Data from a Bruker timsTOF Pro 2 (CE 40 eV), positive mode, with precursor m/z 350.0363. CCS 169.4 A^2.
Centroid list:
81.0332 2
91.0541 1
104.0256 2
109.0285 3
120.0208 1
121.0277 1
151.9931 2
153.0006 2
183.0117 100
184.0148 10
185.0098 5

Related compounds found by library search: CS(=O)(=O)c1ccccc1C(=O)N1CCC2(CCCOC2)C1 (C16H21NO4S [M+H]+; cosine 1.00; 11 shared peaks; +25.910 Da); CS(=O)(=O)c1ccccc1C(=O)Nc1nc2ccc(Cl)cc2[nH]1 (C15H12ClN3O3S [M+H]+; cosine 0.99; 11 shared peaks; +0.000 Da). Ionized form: [M+H]+. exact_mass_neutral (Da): 349.0288. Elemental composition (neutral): C15H12ClN3O3S. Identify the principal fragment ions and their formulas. 183.0117 C8H7O3S+. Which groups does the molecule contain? amide; sulfone; benzene ring; imidazole; aryl chloride. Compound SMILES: CS(=O)(=O)c1ccccc1C(=O)Nc1nc2c(Cl)cccc2[nH]1. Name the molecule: N-(4-chloro-1H-1,3-benzodiazol-2-yl)-2-methanesulfonylbenzamide.
